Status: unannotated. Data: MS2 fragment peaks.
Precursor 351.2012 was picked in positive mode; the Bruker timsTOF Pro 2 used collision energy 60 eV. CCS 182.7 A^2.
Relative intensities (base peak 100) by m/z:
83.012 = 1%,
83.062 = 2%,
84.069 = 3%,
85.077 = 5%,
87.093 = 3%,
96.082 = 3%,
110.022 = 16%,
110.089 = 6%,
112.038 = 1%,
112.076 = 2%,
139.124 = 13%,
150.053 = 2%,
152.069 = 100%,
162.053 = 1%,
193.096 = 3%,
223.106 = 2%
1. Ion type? [M+H]+
2. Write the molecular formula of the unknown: C15H25F3N4O2
3. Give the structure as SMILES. C(=O)(NC(C)C)N1CCN(C2CCCN(CC(F)(F)F)C2=O)CC1
4. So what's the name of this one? 4-[2-oxo-1-(2,2,2-trifluoroethyl)piperidin-3-yl]-N-(propan-2-yl)piperazine-1-carboxamide
